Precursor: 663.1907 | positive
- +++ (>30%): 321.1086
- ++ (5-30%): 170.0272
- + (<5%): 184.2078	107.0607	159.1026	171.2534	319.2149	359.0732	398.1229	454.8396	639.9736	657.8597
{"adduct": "[2M+Na]+", "formula": "C13H18F2N2O3S", "rdbe": "5", "smiles": "Cc1sc(=O)n(CC(=O)NC2CCCC(F)(F)C2O)c1C", "instrument": "Bruker timsTOF Pro 2", "collision_energy": "40 eV", "ccs": "231.2"}
